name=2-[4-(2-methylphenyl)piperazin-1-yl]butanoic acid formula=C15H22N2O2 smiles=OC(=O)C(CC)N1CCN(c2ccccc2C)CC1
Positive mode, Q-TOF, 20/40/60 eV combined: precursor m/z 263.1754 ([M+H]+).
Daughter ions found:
m/z 84.0812 intensité 3 C5H10N+ / m/z 91.0548 intensité 10 C7H7+ / m/z 98.0970 intensité 5 C6H12N+ / m/z 117.0579 intensité 3 C8H7N+ / m/z 118.0657 intensité 18 C8H8N+ / m/z 119.0733 intensité 11 C8H9N+ / m/z 130.0660 intensité 3 C9H8N+ / m/z 130.0863 intensité 3 C6H12NO2+ / m/z 131.0733 intensité 3 C9H9N+ / m/z 132.0814 intensité 3 C9H10N+ / m/z 134.0971 intensité 61 C9H12N+ / m/z 146.0971 intensité 9 C10H12N+ / m/z 174.1157 intensité 9 C11H14N2+ / m/z 176.1316 intensité 3 C11H16N2+ / m/z 217.1709 intensité 43 C14H21N2+ / m/z 263.1762 intensité 100 C15H23N2O2+
